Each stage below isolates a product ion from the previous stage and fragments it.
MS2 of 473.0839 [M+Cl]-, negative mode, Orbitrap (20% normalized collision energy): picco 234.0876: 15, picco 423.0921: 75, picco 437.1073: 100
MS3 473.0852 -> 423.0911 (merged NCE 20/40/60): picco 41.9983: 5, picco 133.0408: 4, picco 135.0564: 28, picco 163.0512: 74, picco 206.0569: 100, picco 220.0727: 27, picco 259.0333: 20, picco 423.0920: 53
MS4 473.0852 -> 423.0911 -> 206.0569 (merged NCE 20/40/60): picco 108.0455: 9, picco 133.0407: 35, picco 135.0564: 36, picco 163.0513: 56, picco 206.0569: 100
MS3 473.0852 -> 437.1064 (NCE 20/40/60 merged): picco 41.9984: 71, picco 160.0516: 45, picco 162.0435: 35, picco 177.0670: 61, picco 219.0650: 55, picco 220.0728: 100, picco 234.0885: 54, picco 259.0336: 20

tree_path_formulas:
C19H17ClF3N4O5- -(CH3Cl)-> C18H14F3N4O5- -(C9H6F3NO2)-> C9H8N3O3-
C19H17ClF3N4O5- -(ClH)-> C19H16F3N4O5-
{"formula": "C19H17F3N4O5", "smiles": "COc1c(C)cnc2c1c(=O)n(CC(=O)Nc1ccc(OC(F)(F)F)cc1)c(=O)n2C"}
